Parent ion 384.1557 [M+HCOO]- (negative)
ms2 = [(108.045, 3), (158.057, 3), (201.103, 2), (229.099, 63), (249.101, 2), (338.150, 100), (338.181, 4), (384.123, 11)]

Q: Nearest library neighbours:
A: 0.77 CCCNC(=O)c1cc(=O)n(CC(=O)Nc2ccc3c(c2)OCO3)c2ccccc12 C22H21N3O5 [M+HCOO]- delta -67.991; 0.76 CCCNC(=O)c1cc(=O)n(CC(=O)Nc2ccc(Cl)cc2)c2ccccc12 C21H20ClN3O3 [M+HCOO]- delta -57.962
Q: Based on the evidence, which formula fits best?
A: C19H21N3O3
Q: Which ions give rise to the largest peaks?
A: 338.150 C19H20N3O3-, 229.099 C13H13N2O2-, 108.045 C6H6NO-
Q: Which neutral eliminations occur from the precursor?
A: CH2O2 (formic acid from the adduct) to 338.150
Q: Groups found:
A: amide, benzene ring, pyridine
Q: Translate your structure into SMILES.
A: CCNC(=O)C1Cc2ccccc2CN1C(=O)c1ccn(C)c(=O)c1
Q: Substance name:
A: (3R)-N-ethyl-2-(1-methyl-2-oxo-1,2-dihydropyridine-4-carbonyl)-1,2,3,4-tetrahydroisoquinoline-3-carboxamide
Q: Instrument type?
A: Bruker timsTOF Pro 2
Q: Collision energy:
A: 20 eV
Q: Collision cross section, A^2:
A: 188.5
